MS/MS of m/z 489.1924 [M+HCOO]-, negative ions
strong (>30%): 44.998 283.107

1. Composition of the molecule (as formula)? C21H28N6O3S
2. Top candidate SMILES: C(C)n1c(C2CCN(C(=O)c3sc(-n4cccc4)nc3C)CC2)nn(CCOC)c1=O
3. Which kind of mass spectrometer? Orbitrap ID-X
4. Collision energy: 20% (normalized)
